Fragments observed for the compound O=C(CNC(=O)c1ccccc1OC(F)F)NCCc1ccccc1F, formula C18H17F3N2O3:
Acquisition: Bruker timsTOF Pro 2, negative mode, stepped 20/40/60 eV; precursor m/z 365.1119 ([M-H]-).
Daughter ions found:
strong (>30%): 315.1155
medium (5-30%): 93.0348 118.0660 136.0405 150.0555 175.0516 193.0623 258.0946
weak (<5%): 74.0253 102.0349 109.0460 118.0296
CCS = 177.6
